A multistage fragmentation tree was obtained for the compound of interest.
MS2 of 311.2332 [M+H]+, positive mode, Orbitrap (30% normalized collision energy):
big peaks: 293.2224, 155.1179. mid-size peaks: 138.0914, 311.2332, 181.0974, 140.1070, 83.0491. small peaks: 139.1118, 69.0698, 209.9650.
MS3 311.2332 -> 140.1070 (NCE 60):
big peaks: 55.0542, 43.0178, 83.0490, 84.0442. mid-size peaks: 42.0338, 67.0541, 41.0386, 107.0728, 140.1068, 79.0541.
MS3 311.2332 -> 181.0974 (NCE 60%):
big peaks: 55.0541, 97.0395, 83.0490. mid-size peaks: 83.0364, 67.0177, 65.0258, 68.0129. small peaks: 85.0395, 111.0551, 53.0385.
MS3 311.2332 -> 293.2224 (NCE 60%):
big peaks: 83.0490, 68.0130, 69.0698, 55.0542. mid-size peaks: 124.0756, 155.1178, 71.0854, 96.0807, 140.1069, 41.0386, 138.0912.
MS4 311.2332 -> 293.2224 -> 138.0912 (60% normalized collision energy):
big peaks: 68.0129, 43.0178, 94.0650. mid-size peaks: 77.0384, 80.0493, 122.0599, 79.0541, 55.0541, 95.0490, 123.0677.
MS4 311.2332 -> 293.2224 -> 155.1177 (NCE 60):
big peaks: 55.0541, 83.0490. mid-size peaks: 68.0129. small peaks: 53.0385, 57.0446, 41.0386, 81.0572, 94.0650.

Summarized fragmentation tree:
C17H31N2O3+ -(C9H17NO2)-> C8H14NO+
C17H31N2O3+ -(C8H18O)-> C9H13N2O2+
C17H31N2O3+ -(H2O)-> C17H29N2O2+ -(C9H17NO)-> C8H12NO+
C17H31N2O3+ -(H2O)-> C17H29N2O2+ -(C9H14O)-> C8H15N2O+
Molecular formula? C17H30N2O3
Proposed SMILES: N(NC1=CC(=O)CC(C)(C)C1)C(=O)CCC(O)CCCCC
Compound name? N'-(5,5-dimethyl-3-oxocyclohex-1-en-1-yl)-4-hydroxynonanehydrazide
